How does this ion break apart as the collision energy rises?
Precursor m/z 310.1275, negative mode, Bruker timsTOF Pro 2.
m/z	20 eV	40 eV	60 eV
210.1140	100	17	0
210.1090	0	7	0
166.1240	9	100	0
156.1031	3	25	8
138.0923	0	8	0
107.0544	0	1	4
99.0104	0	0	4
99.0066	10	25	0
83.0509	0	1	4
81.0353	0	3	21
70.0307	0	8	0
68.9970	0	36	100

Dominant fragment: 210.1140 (C11H16NO3-) at low energy, 68.9970 (C3HO2-) at high energy.
- Name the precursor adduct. [M-H]-
- Exercise: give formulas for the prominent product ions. 210.1140 C11H16NO3-, 166.1240 C10H16NO-, 156.1031 C8H14NO2-, 99.0066 C2H2F3O-, 68.9970 C3HO2-
- Molecular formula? C13H20F3NO4
- Report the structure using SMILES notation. O=C(O)CCC1CCCCN1C(=O)CCOCC(F)(F)F
